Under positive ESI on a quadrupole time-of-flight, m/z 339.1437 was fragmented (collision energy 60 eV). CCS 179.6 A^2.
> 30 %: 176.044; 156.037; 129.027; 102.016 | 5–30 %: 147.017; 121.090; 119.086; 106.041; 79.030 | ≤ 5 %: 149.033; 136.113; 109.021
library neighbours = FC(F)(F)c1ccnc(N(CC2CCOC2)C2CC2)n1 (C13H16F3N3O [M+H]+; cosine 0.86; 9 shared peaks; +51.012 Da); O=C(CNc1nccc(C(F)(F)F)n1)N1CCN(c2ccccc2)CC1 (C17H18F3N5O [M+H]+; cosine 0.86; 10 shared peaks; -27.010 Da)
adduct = [M+H]+
formula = C16H17F3N4O
smiles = Cc1cc(C)c(NC(=O)CNc2nccc(C(F)(F)F)n2)c(C)c1
name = 2-{[4-(trifluoromethyl)pyrimidin-2-yl]amino}-N-(2,4,6-trimethylphenyl)acetamide
